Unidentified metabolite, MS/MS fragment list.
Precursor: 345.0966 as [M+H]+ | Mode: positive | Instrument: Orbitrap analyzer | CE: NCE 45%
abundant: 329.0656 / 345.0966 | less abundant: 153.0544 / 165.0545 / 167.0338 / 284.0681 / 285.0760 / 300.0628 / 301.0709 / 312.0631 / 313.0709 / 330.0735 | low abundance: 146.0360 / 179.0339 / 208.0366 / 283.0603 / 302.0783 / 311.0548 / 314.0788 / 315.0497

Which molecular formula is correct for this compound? C18H16O7. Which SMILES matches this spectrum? COc1cc(O)c2c(=O)c(O)c(-c3ccc(OC)c(OC)c3)oc2c1. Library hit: Quercetin 3',4',7-trimethyl ether.
